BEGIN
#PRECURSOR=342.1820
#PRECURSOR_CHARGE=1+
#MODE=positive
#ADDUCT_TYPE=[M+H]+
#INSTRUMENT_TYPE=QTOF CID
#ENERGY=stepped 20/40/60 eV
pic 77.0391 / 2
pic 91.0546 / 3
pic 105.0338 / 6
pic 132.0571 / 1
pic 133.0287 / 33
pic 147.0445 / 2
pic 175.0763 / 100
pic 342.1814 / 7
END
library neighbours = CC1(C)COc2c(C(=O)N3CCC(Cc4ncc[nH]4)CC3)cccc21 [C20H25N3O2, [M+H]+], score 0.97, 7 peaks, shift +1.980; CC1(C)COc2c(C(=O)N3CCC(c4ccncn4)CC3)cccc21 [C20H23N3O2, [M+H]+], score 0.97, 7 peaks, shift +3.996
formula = C19H23N3O3
diagnostic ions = 105.0338 = benzoyl, 91.0546 = benzyl/tropylium
smiles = C(=O)(c1cccc2c1OC(C)C2C)N1CCCC1c1noc(CC)n1
